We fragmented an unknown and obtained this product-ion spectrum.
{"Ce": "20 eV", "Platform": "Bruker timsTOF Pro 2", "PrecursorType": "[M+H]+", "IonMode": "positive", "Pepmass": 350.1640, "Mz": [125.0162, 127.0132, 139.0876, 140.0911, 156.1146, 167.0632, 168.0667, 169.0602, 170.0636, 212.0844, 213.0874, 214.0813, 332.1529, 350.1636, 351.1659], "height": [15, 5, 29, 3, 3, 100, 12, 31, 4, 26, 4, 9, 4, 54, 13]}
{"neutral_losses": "H2O (water) to 332.1529", "formula": "C18H24ClN3O2", "smiles": "CC(C)c1noc(CCNC(=O)C(C)(C)Cc2cccc(Cl)c2)n1"}
